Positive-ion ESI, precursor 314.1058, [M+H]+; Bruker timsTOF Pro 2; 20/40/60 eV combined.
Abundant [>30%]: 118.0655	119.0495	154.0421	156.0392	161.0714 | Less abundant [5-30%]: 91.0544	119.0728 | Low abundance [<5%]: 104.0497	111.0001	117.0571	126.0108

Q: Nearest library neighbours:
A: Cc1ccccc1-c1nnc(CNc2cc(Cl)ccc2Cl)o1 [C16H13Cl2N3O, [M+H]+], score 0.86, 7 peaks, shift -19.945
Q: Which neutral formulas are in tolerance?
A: C17H16ClN3O (+1.1 ppm), C7H16F5N5OS (-3.3 ppm), C15H21ClNO2P (-4.2 ppm), C12H16ClF4N3 (+5.2 ppm), C10H18F2N3O4P (-5.7 ppm); 46 CHNOPSFCl formulas within 10 ppm
Q: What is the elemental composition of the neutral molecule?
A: C17H16ClN3O
Q: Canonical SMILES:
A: Cc1cccc(-c2nnc(C(C)Nc3ccc(Cl)cc3)o2)c1
Q: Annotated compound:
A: 4-chloro-N-{1-[5-(3-methylphenyl)-1,3,4-oxadiazol-2-yl]ethyl}aniline
